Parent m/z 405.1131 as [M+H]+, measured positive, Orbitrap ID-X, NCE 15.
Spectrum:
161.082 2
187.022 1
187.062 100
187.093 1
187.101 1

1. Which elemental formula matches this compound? C20H16N6O2S
2. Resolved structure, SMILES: Nc1c(C(=O)Nc2cccc(NC(=O)c3cccs3)c2)cnn1-c1ccccn1
